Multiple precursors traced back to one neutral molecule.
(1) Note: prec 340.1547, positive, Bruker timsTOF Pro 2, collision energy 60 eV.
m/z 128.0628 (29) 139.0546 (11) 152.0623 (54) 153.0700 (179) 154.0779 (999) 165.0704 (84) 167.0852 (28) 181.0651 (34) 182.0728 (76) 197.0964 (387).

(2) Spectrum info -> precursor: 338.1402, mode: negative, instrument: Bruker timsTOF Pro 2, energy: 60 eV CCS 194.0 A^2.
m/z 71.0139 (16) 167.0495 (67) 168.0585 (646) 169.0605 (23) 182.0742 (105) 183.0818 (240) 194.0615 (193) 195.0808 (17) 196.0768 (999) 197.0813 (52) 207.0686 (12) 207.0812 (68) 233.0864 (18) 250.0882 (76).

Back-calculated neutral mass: 339.1474 from 340.1547 as [M+H]+; 339.1475 from 338.1402 as [M-H]-.
- What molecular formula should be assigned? C20H21NO4
- Which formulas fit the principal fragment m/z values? from the [M-H]- precursor, 196.0768 C13H10NO-, 194.0615 C13H8NO-, 183.0818 C13H11O-, 182.0742 C13H10O-, 168.0585 C12H8O-
- Connectivity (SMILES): OC(=O)C1CC(C(=O)NCc2ccc(-c3cccc(OC)c3)cc2)C1
- Compound: (1s,3s)-3-[({3'-methoxy-[1,1'-biphenyl]-4-yl}methyl)carbamoyl]cyclobutane-1-carboxylic acid
